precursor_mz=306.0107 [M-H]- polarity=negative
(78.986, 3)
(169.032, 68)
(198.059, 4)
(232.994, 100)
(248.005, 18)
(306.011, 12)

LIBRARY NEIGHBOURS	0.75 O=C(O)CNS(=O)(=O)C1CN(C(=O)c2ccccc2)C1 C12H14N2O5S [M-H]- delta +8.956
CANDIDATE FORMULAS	C7H9ClF3N3O5 (-1.0 ppm), C10H13NO6S2 (-1.5 ppm), C7H11F2NO8S (+2.1 ppm), C10H8ClF2N3O4 (+2.7 ppm); 36 CHNOPSFCl formulas within 5 ppm
FORMULA	C10H13NO6S2
FRAGMENTS	248.005 C8H10NO4S2-, 232.994 C8H9O4S2-, 169.032 C8H9O2S-
GROUPS	carboxylic acid, sulfone, sulfonamide, benzene ring
SMILES	Cc1ccc(S(C)(=O)=O)cc1S(=O)(=O)NCC(=O)O
INSTRUMENT	Orbitrap ID-X
COLLISION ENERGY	NCE 30%
